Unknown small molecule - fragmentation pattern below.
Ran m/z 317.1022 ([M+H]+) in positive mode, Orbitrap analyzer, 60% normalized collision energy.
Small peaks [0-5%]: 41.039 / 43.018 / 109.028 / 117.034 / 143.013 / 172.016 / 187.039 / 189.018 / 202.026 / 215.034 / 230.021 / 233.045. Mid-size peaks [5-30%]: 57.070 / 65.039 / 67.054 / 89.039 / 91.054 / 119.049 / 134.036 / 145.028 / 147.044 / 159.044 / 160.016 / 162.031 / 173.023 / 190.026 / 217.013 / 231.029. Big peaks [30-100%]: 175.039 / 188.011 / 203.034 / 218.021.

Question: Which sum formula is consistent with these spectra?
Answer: C17H16O6
Question: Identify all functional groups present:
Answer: methoxy; benzene ring; furan; epoxide
Question: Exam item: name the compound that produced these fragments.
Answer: Byakangelicol
Question: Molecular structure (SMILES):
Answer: COc1c2ccoc2c(OCC2OC2(C)C)c2oc(=O)ccc12
